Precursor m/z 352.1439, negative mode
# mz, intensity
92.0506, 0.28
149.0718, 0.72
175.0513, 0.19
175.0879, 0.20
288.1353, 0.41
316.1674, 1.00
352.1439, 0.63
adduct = [M+Cl]-
formula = C17H23N3O3
fragments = 316.1674 C17H22N3O3-; 288.1353 C15H18N3O3-; 175.0879 C10H11N2O-; 175.0513 C9H7N2O2-; 149.0718 C8H9N2O-; 92.0506 C6H6N-
smiles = CNC(=O)c1cccc(NC(=O)C2(N3CCOCC3)CCC2)c1
instrument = Orbitrap ID-X, MSn scans merged into one pseudo-MS2
collision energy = stepped or merged NCE 15/20/40/60
